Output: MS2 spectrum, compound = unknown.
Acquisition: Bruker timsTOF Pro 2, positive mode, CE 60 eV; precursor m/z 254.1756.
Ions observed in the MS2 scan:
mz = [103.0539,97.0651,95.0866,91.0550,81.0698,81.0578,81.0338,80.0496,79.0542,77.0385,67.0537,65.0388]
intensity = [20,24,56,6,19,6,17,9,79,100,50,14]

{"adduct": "[M+H]+", "formula": "C14H23NO3", "smiles": "CC1OCCC1(O)CNC(=O)C1CC12CCCC2"}
